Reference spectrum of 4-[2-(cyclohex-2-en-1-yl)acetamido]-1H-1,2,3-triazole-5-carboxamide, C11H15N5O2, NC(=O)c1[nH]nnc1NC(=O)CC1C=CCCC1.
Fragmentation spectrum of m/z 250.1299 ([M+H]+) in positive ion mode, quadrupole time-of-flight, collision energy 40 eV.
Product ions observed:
77.0393, 3.5; 79.0556, 27.7; 81.0708, 100.0; 95.0863, 13.9; 111.0308, 28.0; 128.0579, 5.2
Collision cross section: 155.9
